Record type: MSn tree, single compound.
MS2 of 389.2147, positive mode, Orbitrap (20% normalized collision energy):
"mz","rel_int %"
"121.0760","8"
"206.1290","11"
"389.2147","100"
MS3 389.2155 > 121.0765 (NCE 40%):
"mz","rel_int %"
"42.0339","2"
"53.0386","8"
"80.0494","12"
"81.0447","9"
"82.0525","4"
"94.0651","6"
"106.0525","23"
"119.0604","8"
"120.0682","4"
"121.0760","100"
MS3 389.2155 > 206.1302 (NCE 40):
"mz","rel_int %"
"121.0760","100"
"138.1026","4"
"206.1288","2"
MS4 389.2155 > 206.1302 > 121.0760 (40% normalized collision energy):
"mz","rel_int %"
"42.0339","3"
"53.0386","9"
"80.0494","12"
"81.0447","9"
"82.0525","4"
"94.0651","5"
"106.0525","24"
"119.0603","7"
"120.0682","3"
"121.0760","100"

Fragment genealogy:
C21H27F2N4O+ -(C14H18F2N2O)-> C7H9N2+
C21H27F2N4O+ -(C10H11F2N)-> C11H16N3O+ -(C4H7NO)-> C7H9N2+
Adduct	[M+H]+
Formula	C21H26F2N4O
Smiles	Cn1ccnc1C1CN(CCCc2c(F)cccc2F)CC1NC(=O)C1CC1
